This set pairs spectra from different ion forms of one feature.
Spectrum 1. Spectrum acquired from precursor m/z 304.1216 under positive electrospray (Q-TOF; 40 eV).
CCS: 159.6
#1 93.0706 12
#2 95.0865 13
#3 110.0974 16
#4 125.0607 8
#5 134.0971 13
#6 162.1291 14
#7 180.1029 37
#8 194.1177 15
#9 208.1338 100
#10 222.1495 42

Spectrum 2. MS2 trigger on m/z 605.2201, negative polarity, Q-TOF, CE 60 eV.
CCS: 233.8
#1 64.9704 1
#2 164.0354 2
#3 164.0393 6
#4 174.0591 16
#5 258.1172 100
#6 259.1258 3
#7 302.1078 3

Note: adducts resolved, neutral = 303.1143 from 304.1216 as [M+H]+; 303.1137 from 605.2201 as [2M-H]-.
FORMULA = C13H21NO5S
FRAGMENTS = from the [2M-H]- precursor, 258.1172 C12H20NO3S-, 174.0591 C7H12NO2S-, 164.0393 C5H10NO3S-
SMILES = C1CN(S(=O)(=O)C2(COC)CC2)C2CCCC12C(=O)O
